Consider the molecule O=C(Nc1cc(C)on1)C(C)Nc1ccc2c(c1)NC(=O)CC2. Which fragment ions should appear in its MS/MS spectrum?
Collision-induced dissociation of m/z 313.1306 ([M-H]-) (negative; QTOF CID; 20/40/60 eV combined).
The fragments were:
271.1200|100% (C14H15N4O2-)
241.0860|33%
313.1309|30% (C16H17N4O3-)
97.0410|25% (C4H5N2O-)
257.1047|7% (C13H13N4O2-)
187.0872|6% (C11H11N2O-)
198.0672|5% (C11H8N3O-)
200.0825|5% (C11H10N3O-)
CCS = 185.6
